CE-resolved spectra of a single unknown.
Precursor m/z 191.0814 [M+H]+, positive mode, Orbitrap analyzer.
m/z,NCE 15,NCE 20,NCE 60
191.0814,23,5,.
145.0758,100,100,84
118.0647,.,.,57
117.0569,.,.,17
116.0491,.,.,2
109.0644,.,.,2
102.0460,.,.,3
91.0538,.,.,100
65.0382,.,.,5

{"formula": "C10H10N2O2", "smiles": "Cn1nc(CC(=O)O)c2ccccc21", "name": "2-(1-methyl-1H-indazol-3-yl)acetic acid"}
